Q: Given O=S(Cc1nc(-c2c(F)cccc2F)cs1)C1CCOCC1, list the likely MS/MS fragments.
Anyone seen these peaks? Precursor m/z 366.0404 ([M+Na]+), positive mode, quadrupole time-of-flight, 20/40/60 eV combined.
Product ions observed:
156.022  0.05
233.009  0.79
235.004  0.05
281.983  0.88
283.980  0.09
366.040  1.00
